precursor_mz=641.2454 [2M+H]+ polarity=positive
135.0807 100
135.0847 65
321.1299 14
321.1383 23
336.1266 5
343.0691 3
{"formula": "C16H20N2O3S", "groups": "methoxy, aniline nitrogen, sulfonamide, benzene ring", "name": "4-{[(3-methoxy-4-methylphenyl)methyl]amino}-N-methylbenzene-1-sulfonamide", "smiles": "Cc1ccc(CNc2ccc(S(=O)(=O)NC)cc2)cc1OC", "instrument": "Bruker timsTOF Pro 2", "collision_energy": "60 eV", "ccs": "289.8"}
